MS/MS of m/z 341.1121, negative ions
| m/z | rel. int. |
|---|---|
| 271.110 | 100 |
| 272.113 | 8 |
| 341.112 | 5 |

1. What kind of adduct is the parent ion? [M-H]-
2. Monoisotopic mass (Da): 342.1191
3. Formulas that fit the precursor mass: C16H17F3N2O3 (+0.7 ppm), C17H21F2O3P (-0.8 ppm), C18H21ClF2O2 (-1.3 ppm), C8H18F4N4O6 (+9.1 ppm); 78 CHNOPSFCl formulas within 10 ppm
4. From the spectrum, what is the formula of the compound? C16H17F3N2O3
5. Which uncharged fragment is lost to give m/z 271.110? CHF3
6. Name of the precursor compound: N-{3-[3-hydroxy-3-(trifluoromethyl)pyrrolidine-1-carbonyl]phenyl}cyclopropanecarboxamide
7. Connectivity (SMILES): O=C(Nc1cccc(C(=O)N2CCC(O)(C(F)(F)F)C2)c1)C1CC1
8. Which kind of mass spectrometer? Bruker timsTOF Pro 2
9. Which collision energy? 20 eV
10. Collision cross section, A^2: 171.7
